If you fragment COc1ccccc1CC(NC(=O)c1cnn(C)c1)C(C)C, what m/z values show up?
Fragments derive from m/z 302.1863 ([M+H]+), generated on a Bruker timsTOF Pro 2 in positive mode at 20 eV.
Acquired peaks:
302.1880 31 C17H24N3O2+
177.1281 2 C12H17O+
126.0672 54 C5H8N3O+
121.0655 100 C8H9O+
109.0405 55 C5H5N2O+
91.0555 7 C7H7+
